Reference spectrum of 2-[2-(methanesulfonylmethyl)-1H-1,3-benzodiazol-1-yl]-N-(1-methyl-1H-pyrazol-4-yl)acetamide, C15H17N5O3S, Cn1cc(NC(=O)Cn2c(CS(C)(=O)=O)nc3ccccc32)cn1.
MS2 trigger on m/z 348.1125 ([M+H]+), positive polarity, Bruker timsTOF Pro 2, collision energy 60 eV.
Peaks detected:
104.050=0.12
110.072=0.06 [C5H8N3+]
131.061=1.00 [C8H7N2+]
145.077=0.36 [C9H9N2+]
146.084=0.30 [C9H10N2+]
